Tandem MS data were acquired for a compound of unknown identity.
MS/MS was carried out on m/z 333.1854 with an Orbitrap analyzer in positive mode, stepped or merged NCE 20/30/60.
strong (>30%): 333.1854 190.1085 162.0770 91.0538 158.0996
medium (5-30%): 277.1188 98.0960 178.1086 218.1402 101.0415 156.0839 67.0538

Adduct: [M+H]+
What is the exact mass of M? 332.1783
What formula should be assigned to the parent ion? C16H25N6S+
Which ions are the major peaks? 190.1085 C9H12N5+; 162.0770 C7H8N5+; 91.0538 C7H7+
Q: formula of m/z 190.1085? C9H12N5+
m/z 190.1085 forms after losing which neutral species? C7H13NS
Give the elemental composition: C16H24N6S
Annotated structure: Cn1cnc2c(N3CCCN(C4CCSCC4)CC3)ncnc21
